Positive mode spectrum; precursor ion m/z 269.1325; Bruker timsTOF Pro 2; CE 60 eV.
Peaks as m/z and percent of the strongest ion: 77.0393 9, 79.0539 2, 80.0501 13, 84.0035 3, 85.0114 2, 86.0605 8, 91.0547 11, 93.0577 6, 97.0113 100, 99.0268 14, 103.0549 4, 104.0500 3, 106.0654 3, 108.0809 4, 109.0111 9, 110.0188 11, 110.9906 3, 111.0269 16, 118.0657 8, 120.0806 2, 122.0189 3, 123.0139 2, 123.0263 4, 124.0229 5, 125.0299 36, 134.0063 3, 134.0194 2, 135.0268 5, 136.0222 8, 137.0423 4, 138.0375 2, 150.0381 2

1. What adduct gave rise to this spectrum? [M+H]+
2. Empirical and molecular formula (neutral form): C13H20N2O2S
3. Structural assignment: CC(N)C(C)C(=O)N1CCOC(c2cccs2)C1
4. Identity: 3-amino-2-methyl-1-[2-(thiophen-2-yl)morpholin-4-yl]butan-1-one
